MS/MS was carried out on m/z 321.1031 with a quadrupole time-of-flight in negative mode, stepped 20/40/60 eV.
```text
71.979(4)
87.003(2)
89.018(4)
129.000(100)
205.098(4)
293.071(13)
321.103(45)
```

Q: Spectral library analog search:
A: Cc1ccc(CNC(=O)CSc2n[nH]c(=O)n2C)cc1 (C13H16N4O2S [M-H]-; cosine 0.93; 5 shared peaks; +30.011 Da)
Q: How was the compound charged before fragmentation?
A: [M-H]-
Q: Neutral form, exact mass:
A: 322.1100
Q: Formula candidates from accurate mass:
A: C14H18N4O3S (+1.3 ppm), C13H20ClFN2O4 (+2.5 ppm), C10H20F2O9 (+8.8 ppm); 61 CHNOPSFCl formulas within 10 ppm
Q: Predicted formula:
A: C14H18N4O3S
Q: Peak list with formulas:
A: 293.071 C12H13N4O3S-
Q: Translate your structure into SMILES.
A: CCOc1cccc(CNC(=O)CSc2n[nH]c(=O)n2C)c1
